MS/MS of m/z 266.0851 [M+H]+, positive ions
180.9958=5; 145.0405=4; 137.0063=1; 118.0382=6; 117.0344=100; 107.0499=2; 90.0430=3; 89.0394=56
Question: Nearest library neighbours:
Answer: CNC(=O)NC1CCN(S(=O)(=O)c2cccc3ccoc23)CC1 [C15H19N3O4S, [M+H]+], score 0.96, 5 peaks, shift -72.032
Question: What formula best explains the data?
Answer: C13H15NO3S
Question: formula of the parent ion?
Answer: C13H16NO3S+
Question: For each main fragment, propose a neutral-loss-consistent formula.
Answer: 180.9958 C8H5O3S+; 117.0344 C8H5O+; 89.0394 C7H5+
Question: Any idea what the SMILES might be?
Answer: CCC1CN(S(=O)(=O)c2cccc3ccoc23)C1
Question: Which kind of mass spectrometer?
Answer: Bruker timsTOF Pro 2
Question: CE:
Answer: 40 eV
Question: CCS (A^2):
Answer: 154.6
